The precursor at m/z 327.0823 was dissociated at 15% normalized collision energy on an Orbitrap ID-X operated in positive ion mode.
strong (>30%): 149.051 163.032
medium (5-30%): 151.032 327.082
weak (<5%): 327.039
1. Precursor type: [M+H]+
2. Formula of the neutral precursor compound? C15H11FN6S
3. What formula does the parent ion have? C15H12FN6S+
4. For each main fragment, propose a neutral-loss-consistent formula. 163.032 C8H7N2S+; 151.032 C7H7N2S+
5. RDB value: 13
6. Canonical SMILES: Fc1ccc(-n2nnnc2CSc2nc3ccccc3[nH]2)cc1
